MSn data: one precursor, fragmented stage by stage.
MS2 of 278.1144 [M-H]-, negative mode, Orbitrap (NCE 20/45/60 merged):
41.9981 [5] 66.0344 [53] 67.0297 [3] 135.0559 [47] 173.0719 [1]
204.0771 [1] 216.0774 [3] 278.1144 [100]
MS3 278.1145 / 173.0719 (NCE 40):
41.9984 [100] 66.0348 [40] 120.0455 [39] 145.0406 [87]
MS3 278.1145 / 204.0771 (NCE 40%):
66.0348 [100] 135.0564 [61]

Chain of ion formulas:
C13H16N3O4-, minus C3H6O2 gives C10H10N3O2-
Neutral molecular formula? C13H17N3O4
SMILES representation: O=C(NCC1COCCO1)c1cc(=O)[nH]c(C2CC2)n1
